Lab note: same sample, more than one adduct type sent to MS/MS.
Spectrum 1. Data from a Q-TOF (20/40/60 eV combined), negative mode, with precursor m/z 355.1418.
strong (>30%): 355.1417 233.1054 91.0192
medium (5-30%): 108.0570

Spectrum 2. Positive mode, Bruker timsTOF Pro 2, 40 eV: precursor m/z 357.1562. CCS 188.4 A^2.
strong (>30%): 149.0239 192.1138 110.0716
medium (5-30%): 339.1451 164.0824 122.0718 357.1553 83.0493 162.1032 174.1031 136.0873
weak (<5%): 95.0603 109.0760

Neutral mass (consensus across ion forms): 356.1491 from 355.1418 as [M-H]-; 356.1489 from 357.1562 as [M+H]+
1. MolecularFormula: C18H20N4O4
2. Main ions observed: from the [M-H]- precursor, 233.1054 C11H13N4O2-; 108.0570 C5H6N3-; 91.0192 C6H3O-
3. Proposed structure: Cc1nccc(NC2COCCC2NC(=O)c2cccc3c2OCO3)n1
